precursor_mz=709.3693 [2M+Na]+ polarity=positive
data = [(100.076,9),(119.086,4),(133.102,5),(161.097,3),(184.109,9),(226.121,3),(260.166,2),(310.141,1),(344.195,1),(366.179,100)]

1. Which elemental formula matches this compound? C19H25N3O3
2. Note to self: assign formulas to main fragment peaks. 366.179 C19H25N3NaO3+; 184.109 C11H15NNa+; 133.102 C10H13+; 119.086 C9H11+; 100.076 C5H10NO+
3. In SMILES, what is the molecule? Cc1noc(C2C(C)OCCN2C(=O)CCc2cc(C)cc(C)c2)n1
4. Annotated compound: 3-(3,5-dimethylphenyl)-1-[(2R,3S)-2-methyl-3-(3-methyl-1,2,4-oxadiazol-5-yl)morpholin-4-yl]propan-1-one
5. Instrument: Bruker timsTOF Pro 2
6. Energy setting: 60 eV
7. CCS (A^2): 250.3
